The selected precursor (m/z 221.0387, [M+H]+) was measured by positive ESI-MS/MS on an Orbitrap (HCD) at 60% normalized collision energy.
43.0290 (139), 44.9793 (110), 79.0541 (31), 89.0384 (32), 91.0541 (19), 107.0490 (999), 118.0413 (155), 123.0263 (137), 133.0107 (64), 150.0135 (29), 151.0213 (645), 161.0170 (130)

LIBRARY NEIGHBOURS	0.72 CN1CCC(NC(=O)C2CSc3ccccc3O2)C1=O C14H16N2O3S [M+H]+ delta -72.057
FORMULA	C10H8N2O2S
FRAGMENTS	161.0170 C8H5N2S+; 151.0213 C8H7OS+; 123.0263 C7H7S+; 118.0413 C8H6O+; 43.0290 CH3N2+
SMILES	NC1=NC(=O)C(=Cc2ccc(O)cc2)S1
NAME	Z-5-(4-Hydroxybenzylidene)-2-imino-1,3-thiazolidin-4-one
